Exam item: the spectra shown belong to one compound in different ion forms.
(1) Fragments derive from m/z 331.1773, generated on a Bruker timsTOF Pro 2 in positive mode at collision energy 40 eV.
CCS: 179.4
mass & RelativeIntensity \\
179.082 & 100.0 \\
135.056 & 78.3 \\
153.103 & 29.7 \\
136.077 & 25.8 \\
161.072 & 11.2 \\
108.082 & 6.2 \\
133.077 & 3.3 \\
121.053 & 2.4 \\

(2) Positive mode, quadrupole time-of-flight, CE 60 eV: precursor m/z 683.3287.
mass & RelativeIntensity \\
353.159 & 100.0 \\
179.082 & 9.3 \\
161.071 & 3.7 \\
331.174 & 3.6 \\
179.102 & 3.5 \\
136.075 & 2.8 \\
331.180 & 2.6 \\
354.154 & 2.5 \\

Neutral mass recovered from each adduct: 330.1700 from 331.1773 as [M+H]+; 330.1697 from 683.3287 as [2M+Na]+.
Question: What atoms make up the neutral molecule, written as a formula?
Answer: C17H22N4O3
Question: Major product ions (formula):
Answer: from the [M+H]+ precursor, 179.082 C9H11N2O2+; 161.072 C9H9N2O+; 153.103 C8H13N2O+; 136.077 C8H10NO+; 135.056 C7H7N2O+
Question: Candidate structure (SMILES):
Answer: COc1ccc(CCNC(=O)c2n[nH]c3c2CC(C)OC3C)cn1
